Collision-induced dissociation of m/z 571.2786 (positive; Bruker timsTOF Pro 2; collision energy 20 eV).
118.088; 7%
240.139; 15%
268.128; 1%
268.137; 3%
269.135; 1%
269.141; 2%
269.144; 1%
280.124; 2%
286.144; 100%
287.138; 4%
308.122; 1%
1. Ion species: [2M+H]+
2. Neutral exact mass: 285.1365
3. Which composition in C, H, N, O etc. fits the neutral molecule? C17H19NO3
4. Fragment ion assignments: 286.144 C17H20NO3+, 240.139 C16H18NO+, 118.088 C5H12NO2+
5. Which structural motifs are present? carboxylic acid, amide, benzene ring
6. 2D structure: CC(C)C(NC(=O)Cc1cccc2ccccc12)C(=O)O
